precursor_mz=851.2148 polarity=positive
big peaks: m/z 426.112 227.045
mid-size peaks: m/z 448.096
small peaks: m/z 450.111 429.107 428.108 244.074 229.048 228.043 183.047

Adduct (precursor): [2M+H]+. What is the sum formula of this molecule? C21H19N3O5S. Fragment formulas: 426.112 C21H20N3O5S+; 227.045 C12H7N2O3+. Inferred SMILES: CS(=O)(=O)CC(NC(=O)Cn1cnc2c(oc3ccccc32)c1=O)c1ccccc1. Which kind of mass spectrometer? Bruker timsTOF Pro 2. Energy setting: 40 eV. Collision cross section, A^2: 276.2.
